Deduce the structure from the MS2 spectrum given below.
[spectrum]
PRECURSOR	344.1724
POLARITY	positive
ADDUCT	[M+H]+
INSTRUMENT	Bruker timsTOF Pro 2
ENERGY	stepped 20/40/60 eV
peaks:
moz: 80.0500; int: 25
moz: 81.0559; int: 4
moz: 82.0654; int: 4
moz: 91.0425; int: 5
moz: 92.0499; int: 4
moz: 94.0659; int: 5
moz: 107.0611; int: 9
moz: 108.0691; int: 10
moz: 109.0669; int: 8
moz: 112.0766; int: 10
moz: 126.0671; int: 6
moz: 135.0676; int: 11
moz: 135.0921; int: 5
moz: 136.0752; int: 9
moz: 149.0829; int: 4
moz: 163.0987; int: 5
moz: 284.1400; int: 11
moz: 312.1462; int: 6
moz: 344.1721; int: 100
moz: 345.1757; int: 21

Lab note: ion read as [M+H]+, so M = 344.1724 - 1.0073 = 343.1651 Da.
Formula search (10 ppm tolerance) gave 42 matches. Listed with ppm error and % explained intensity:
C14H22FN5O4 -1.3 ppm, 85%
C17H21N5O3 +2.0 ppm, 85%
C15H26N3O4P -2.8 ppm, 85%
Result: C17H21N5O3 (+2.0 ppm, RDBE 10). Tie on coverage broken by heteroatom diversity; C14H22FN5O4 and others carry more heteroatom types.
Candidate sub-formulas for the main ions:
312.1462 C16H18N5O2+, loss of methanol (CH4O)
136.0752 C8H10NO+, loss of C9H12N4O2
135.0676 C6H7N4+, loss of C11H15NO3
126.0671 C5H8N3O+, loss of C12H14N2O2
112.0766 C6H10NO+, loss of C11H12N4O2
109.0669 C7H9O+, loss of C10H13N5O2
108.0691 C6H8N2+, loss of C11H14N3O3
107.0611 C6H7N2+, loss of C11H15N3O3
80.0500 C5H6N+, loss of C12H16N4O3
Bond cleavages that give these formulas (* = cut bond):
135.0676 *C1CN(*)CC1c1c[nH]nn1
126.0671 *C(OC)C(*)c1c[nH]nn1
112.0766 *CN1CC(*)C(OC)C1
109.0669 *c1ccc(*)c(OC)c1
Record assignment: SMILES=N1(CCOc2ccc(C#N)cc2OC)CC(OC)C(c2c[nH]nn2)C1; formula=C17H21N5O3
